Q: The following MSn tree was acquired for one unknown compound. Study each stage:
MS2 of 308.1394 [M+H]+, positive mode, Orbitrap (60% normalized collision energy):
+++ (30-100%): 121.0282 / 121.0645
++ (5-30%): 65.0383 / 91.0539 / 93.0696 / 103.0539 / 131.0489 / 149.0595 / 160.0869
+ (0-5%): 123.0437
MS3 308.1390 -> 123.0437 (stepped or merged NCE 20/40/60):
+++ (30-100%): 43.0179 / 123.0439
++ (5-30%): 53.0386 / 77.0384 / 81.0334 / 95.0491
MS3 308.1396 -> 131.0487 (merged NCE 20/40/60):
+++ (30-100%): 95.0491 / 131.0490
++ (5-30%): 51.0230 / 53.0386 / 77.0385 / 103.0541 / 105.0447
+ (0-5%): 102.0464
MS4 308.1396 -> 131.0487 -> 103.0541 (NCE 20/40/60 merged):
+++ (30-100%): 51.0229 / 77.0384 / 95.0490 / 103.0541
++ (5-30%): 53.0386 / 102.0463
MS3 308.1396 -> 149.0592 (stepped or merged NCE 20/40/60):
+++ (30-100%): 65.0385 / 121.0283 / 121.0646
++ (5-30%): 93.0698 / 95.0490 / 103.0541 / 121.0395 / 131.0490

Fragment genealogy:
C18H18N3O2+ -(C11H11N3)-> C7H7O2+
C18H18N3O2+ -(C9H11N3O)-> C9H7O+ -(CO)-> C8H7+
C18H18N3O2+ -(C9H9N3)-> C9H9O2+
- From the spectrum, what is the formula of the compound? C18H17N3O2
- Which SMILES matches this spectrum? CCOc1ccccc1C(=O)Nc1ccc(-c2ccn[nH]2)cc1
